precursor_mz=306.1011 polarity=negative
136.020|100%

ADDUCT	[M+HCOO]-
FORMULA	C12H12FN5O
PRECURSOR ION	C13H13FN5O3-
FRAGMENTS	136.020 C7H3FNO-
SMILES	N#Cc1ccc(OCc2nnnn2CCC)cc1F
INSTRUMENT	Bruker timsTOF Pro 2
COLLISION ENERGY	20 eV
CCS	167.0
